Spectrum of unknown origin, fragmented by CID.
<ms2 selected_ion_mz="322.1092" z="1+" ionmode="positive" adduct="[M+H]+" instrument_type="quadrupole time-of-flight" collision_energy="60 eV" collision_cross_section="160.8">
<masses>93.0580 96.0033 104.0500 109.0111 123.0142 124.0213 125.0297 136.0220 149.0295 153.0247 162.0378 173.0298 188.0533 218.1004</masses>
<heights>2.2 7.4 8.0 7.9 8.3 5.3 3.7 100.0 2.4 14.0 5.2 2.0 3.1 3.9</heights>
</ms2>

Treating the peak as [M+H]+ leaves a neutral of 322.1092 - 1.0073 = 321.1019 Da.
Elemental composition C14H18F3NO2S (+2.8 ppm, RDBE 5), picked from 55 formulas within 10 ppm.
Main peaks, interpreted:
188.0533 C11H10NS+, loss of C3H9F3O2
162.0378 C9H8NS+, loss of C5H11F3O2
153.0247 C7H7NOS+, loss of C7H12F3O
136.0220 C7H6NS+, loss of C7H13F3O2
125.0297 C6H7NS+, loss of C8H12F3O2
124.0213 C6H6NS+, loss of C8H13F3O2
123.0142 C6H5NS+, loss of C8H14F3O2
109.0111 C6H5S+, loss of C8H14F3NO2
104.0500 C7H6N+, loss of C7H13F3O2S
Structure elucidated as CCC1(O)CCN(c2ccccc2S(=O)C(F)(F)F)CC1; its formula is C14H18F3NO2S.
